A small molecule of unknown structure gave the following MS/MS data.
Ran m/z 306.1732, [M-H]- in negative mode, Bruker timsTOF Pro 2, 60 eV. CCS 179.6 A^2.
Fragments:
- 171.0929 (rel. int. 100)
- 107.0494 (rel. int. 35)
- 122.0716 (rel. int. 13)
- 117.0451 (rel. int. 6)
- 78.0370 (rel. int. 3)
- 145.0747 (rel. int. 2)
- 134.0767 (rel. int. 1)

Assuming [M-H]-, subtracting the adduct gives 306.1732 + 1.0073 = 307.1805 Da for the neutral.
At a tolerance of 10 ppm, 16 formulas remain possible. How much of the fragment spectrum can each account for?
C15H22FN5O -1.2 ppm, 99%
C18H21N5 +2.5 ppm, 97%
C15H25N5S -8.4 ppm, 99%
Equal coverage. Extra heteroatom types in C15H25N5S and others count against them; C18H21N5 stands (+2.5 ppm, RDBE 11).
With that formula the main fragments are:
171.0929 C11H11N2-, loss of C7H9N3
122.0716 C6H8N3-, loss of C12H12N2
117.0451 C7H5N2-, loss of C11H15N3
107.0494 C5H5N3-, loss of C13H15N2
For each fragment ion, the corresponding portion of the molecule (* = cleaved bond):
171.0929 *N(*)c1c(C)c(C)nc2ccccc12
These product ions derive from Cc1nc2ccccc2c(N2CCC(c3nnc[nH]3)CC2)c1C, molecular formula C18H21N5.
